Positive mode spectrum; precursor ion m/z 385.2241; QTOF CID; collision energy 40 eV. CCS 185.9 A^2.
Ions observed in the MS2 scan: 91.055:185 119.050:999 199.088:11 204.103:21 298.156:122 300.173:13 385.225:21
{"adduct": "[M+H]+", "fragments": "298.156 C17H20N3O2+, 119.050 C8H7O+, 91.055 C7H7+", "diagnostic_ions": "91.055 = benzyl/tropylium", "formula": "C21H28N4O3", "smiles": "Cn1cc(C2CN(C(=O)c3cccc(CN4CCOCC4)c3)CC2CO)cn1"}
